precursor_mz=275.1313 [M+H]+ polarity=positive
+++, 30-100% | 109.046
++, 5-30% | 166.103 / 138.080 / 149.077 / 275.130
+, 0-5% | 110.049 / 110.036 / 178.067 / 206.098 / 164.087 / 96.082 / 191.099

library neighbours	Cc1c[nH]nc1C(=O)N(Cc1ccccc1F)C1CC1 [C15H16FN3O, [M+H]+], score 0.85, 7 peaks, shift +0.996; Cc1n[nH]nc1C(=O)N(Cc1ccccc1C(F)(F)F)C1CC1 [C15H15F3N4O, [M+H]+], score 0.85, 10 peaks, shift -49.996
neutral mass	274.1230
formula	C14H15FN4O
smiles	Cc1n[nH]nc1C(=O)N(Cc1ccccc1F)C1CC1
instrument	Bruker timsTOF Pro 2
collision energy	20 eV
